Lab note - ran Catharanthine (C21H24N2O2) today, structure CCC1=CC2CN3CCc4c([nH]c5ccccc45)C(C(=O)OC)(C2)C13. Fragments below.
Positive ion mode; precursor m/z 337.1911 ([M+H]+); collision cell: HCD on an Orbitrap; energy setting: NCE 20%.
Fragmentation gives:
93.070:7[C7H9+] 144.081:100[C10H10N+] 165.091:13[C10H13O2+] 173.107:29 265.170:7[C18H21N2+] 305.129:2 337.191:73[C21H25N2O2+]
